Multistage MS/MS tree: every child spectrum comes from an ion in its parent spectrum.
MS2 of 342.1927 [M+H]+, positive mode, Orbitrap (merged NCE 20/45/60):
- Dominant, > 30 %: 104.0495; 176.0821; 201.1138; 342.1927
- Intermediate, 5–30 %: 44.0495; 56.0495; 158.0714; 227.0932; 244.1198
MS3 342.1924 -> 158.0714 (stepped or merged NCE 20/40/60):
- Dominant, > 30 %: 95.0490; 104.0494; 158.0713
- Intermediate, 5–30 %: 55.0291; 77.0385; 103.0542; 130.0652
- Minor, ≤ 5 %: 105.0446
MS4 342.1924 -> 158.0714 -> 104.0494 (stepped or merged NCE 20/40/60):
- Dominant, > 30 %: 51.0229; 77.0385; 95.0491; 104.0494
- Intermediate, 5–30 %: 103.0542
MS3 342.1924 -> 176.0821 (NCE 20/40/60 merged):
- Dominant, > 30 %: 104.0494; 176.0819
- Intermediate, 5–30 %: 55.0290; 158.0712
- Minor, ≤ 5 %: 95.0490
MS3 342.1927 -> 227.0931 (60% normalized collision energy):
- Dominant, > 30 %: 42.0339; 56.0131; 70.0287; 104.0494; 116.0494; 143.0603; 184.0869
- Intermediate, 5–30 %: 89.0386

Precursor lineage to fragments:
C18H24N5O2+ -(C9H16N2O2)-> C9H8N3+ -(C2H2N2)-> C7H6N+
C18H24N5O2+ -(C6H13NO)-> C12H11N4O+
- Candidate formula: C18H23N5O2
- Identify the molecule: 3-phenyl-N-[(1r,4r)-4-hydroxycyclohexyl]-5H,6H,7H,8H-[1,2,4]triazolo[4,3-a]pyrazine-7-carboxamide
- Translate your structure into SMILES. O=C(NC1CCC(O)CC1)N1CCn2c(nnc2-c2ccccc2)C1
